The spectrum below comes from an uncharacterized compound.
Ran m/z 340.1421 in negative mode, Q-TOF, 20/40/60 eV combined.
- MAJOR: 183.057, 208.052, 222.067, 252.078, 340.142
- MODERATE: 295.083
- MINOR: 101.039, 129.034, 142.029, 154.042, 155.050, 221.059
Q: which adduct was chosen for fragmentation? [M-H]-
Top-ranked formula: C17H19N5O3
Which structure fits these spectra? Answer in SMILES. CN(C)C(=O)NCCNC(=O)c1c[nH]nc1-c1cc2ccccc2o1
